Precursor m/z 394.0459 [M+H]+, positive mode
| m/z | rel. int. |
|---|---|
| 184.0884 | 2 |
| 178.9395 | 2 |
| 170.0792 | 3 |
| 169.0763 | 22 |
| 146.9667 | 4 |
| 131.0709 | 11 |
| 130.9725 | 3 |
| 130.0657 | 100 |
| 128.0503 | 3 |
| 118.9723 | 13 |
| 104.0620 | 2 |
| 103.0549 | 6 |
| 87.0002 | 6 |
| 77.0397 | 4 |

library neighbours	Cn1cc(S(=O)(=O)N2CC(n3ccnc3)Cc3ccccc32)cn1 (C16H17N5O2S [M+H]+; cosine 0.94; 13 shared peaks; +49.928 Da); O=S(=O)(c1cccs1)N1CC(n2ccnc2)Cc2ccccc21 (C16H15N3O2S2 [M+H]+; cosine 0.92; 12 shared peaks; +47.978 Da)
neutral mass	393.0372
candidate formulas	C20H9F2N3O2S (+0.7 ppm), C17H16ClN3O2S2 (+3.5 ppm), C21H12ClNO5 (-4.5 ppm), C12H16F4NO5PS (-9.3 ppm); 207 CHNOPSFCl formulas within 10 ppm
formula	C17H16ClN3O2S2
precursor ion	C17H17ClN3O2S2+
fragments	169.0763 C11H9N2+, 130.0657 C9H8N+, 118.9723 C4H4ClS+
smiles	Cc1cc(S(=O)(=O)N2CC(n3ccnc3)Cc3ccccc32)sc1Cl
instrument	Bruker timsTOF Pro 2
collision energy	60 eV
ccs	185.9
